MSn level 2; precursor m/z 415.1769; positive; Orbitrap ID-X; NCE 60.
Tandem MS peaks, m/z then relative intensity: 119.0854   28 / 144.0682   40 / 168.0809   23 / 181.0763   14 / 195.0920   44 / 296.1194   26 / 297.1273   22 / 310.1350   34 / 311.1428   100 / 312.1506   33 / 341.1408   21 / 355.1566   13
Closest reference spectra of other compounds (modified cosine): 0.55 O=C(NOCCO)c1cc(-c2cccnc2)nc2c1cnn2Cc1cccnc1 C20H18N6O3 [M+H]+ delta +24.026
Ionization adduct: [M+H]+
Deduce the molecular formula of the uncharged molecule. C24H22N4O3
What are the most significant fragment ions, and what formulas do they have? 310.1350 C21H16N3+; 195.0920 C13H11N2+; 144.0682 C9H8N2+
Assign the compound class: Organoheterocyclic compounds > Azoles > Imidazoles
Structure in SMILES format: Cc1cc(C(N)=O)ccc1-n1c(CCC(=O)O)ccc1-c1ccc(-n2ccnc2)cc1
